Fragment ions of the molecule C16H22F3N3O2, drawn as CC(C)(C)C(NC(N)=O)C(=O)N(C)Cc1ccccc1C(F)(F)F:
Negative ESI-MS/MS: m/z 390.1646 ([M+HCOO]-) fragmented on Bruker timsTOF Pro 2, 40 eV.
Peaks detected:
(98.0116 19%) = C3H2N2O2-
(145.0252 5%)
(145.0290 10%)
(155.0821 100%) = C7H11N2O2-
Ion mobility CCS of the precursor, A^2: 192.0
